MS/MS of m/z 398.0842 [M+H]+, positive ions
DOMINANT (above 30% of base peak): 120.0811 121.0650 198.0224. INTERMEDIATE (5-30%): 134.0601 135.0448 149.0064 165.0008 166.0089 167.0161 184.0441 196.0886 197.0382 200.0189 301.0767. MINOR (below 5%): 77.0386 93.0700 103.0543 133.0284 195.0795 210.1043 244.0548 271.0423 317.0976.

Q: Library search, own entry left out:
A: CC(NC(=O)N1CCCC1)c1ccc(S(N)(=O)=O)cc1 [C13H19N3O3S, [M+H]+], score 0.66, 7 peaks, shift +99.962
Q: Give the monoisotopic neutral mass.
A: 397.0766
Q: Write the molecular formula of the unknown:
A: C16H19N3O5S2
Q: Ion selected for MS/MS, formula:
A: C16H20N3O5S2+
Q: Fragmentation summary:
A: 198.0224 C8H8NO3S+, 121.0650 C8H9O+, 120.0811 C8H10N+
Q: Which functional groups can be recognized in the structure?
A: amide, sulfonamide, benzene ring
Q: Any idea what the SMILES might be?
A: c1(CNC(=O)c2ccc(S(N)(=O)=O)c(C)c2)ccc(S(N)(=O)=O)c(C)c1
Q: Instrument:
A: Bruker timsTOF Pro 2
Q: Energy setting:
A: 40 eV
Q: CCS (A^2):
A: 204.1
